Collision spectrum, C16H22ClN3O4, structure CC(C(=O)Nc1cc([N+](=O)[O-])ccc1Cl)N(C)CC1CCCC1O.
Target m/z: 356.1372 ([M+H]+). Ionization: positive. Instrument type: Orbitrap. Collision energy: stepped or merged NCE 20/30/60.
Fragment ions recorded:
58.0650|42.5[C3H8N+]  72.0806|24.7[C4H10N+]  79.0539|9.0[C6H7+]  81.0696|30.3[C6H9+]  138.1277|10.6[C9H16N+]  156.1382|100.0[C9H18NO+]  270.0642|9.2[C11H13ClN3O3+]  356.1367|35.0[C16H23ClN3O4+]
